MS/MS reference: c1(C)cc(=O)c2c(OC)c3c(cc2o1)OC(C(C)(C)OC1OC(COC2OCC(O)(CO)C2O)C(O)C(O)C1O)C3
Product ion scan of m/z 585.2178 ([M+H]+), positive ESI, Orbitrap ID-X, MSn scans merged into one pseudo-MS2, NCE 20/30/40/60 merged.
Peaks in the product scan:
585.2178 123 C27H37O14+
453.1753 999 C22H29O10+
291.1228 929 C16H19O5+
273.1122 374 C16H17O4+
243.0651 276 C14H11O4+
231.0652 343 C13H11O4+
219.0652 283 C12H11O4+
216.0418 155 C12H8O4+
